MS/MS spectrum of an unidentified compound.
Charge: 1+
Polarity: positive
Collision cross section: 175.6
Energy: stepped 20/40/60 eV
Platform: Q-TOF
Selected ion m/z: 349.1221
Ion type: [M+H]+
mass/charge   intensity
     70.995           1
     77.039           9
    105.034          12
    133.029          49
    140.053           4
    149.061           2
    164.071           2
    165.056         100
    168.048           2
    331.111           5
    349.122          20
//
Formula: C17H20N2O4S
Smiles: COc1ccc(CNC(=O)Cc2csc(C(C)C)n2)cc1C(=O)O
